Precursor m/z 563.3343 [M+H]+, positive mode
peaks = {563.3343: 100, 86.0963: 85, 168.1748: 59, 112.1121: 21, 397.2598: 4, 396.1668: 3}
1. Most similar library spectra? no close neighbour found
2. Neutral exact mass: 562.3268
3. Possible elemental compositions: C31H42N6O4 (+0.5 ppm), C31H45ClF2N4O (+3.6 ppm), C24H47FN8O2S2 (+4.1 ppm), C24H50F3N4O3PS (-4.1 ppm); 122 CHNOPSFCl formulas within 5 ppm
4. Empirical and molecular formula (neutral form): C31H42N6O4
5. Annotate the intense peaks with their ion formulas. 397.2598 C23H33N4O2+, 396.1668 C20H22N5O4+, 168.1748 C11H22N+, 112.1121 C7H14N+, 86.0963 C5H12N+
6. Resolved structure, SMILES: CCN1C(C)(C)CC(Oc2ccc(C(=O)Nc3ccc(NC(=O)Nc4cc(C(C)(C)C)on4)cc3)nc2)CC1(C)C
7. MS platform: Orbitrap ID-X
8. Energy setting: NCE 20
